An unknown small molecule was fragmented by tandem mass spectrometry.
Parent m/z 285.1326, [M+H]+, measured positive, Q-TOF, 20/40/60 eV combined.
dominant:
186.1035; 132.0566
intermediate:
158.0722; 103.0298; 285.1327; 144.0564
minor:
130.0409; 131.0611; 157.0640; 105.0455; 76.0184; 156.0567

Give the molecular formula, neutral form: C13H15F3N4
2D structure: N#Cc1ccc(N2CCCC(NCC(F)(F)F)C2)nc1
